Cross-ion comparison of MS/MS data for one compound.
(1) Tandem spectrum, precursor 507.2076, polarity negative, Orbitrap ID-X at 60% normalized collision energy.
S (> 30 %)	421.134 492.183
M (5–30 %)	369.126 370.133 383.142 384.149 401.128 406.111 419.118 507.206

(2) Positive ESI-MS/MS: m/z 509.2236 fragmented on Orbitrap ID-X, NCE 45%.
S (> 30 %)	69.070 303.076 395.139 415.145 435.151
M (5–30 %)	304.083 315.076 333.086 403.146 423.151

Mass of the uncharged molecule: 508.2149 from 507.2076 as [M-H]-, 508.2163 from 509.2236 as [M+H]+.
{"formula": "C24H31ClF2N6O2", "fragments": "from the [M+H]+ precursor, 435.151 C20H22ClF2N6O+; 423.151 C19H22ClF2N6O+; 315.076 C14H12ClN6O+; 303.076 C13H12ClN6O+; 69.070 C5H9+", "smiles": "CC1CN(c2ncc(Cl)c(Nc3ccc4c(c3)n(CCC(C)(C)O)c(=O)n4C)n2)CC(C)C1(F)F"}
